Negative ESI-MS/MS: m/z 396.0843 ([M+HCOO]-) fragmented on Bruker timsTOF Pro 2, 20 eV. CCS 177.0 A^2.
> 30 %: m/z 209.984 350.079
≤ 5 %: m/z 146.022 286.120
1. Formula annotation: C13H16F3N3O3S
2. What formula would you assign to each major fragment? 350.079 C13H15F3N3O3S-; 209.984 C6H3F3NO2S-; 146.022 C6H3F3N-
3. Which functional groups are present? lactam; sulfonamide; pyridine; piperazine; trifluoromethyl
4. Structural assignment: CC(C)C1C(=O)NCCN1S(=O)(=O)c1ccc(C(F)(F)F)nc1
